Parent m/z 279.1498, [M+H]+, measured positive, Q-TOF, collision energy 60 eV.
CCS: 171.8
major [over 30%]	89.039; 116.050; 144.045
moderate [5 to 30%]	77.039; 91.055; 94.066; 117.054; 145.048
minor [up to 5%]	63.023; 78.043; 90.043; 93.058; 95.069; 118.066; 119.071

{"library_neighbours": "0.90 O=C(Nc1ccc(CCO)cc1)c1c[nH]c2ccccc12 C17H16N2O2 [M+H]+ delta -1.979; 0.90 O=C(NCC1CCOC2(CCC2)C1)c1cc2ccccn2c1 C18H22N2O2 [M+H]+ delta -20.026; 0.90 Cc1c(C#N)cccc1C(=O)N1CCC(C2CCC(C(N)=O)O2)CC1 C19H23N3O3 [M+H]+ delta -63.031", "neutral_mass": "278.1419", "formula": "C18H18N2O", "fragments": "144.045 C9H6NO+; 116.050 C8H6N+; 94.066 C6H8N+; 91.055 C7H7+; 77.039 C6H5+", "smiles": "CC(C)c1ccc(NC(=O)c2c[nH]c3ccccc23)cc1"}
